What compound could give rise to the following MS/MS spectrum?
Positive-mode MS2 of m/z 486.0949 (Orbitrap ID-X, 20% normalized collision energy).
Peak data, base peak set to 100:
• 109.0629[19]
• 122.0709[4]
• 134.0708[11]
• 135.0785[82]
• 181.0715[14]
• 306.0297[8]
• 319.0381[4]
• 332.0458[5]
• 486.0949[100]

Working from [M+H]+: M = 486.0949 - 1.0073 = 485.0876 Da.
Candidate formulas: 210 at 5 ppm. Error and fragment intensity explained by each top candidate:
C20H25Cl2N5OS2 -0.3 ppm, 100%
C26H11N7O4 +0.8 ppm, 100%
C20H17Cl2N9O2 -1.2 ppm, 100%
Tie-break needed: C20H17Cl2N9O2 = C26H11N7O4 on fragment coverage. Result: C20H17Cl2N9O2 (-1.2 ppm, RDBE 16).
Fragment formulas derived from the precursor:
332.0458 C15H12Cl2N5+, loss of C5H6N4O2
135.0785 C7H9N3+, loss of C13H9Cl2N6O2
134.0708 C7H8N3+, loss of C13H10Cl2N6O2
122.0709 C6H8N3+, loss of C14H10Cl2N6O2
109.0629 C5H7N3+, loss of C15H11Cl2N6O2
Bond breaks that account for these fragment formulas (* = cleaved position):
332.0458 *CCNc1ncc(-n2ccnc2)c(-c2ccc(Cl)cc2Cl)n1
135.0785 *CCNc1ccc(*)c(N)n1
134.0708 *CCNc1ccc(*)c(N)n1
122.0709 *CNc1ccc(*)c(N)n1
All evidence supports C20H17Cl2N9O2 with the connectivity c1nc(NCCNc2ccc([N+](=O)[O-])c(N)n2)nc(-c2ccc(Cl)cc2Cl)c1-n1ccnc1.
